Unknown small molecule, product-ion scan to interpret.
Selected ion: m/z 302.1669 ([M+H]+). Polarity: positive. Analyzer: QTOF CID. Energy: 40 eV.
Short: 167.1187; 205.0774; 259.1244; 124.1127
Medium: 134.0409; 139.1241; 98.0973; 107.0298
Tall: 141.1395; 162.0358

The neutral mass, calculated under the [M+H]+ assumption, is 302.1669 - 1.0073 = 301.1596 Da.
Mass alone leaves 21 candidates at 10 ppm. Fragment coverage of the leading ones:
C14H21F2N3O2 -1.9 ppm, 61%
C17H20FN3O +1.9 ppm, 98%
C10H17F2N9 +7.1 ppm, 69%
Fragment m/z 162.0358 (C9H5FNO+) is derivable from C17H20FN3O only; C10H17F2N9 lacks the atoms for it.
The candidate C17H20FN3O wins on explained fragment intensity; error +1.9 ppm, RDBE 9.
Interpreting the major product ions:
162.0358 C9H5FNO+, loss of C8H16N2
141.1395 C8H17N2+, loss of C9H4FNO
139.1241 C8H15N2+, loss of C9H6FNO
134.0409 C8H5FN+, loss of C9H16N2O
98.0973 C6H12N+, loss of C11H9FN2O
ID: O=C(c1cc2c(F)cccc2[nH]1)N1CCN2CCCCC2C1  FORMULA: C17H20FN3O
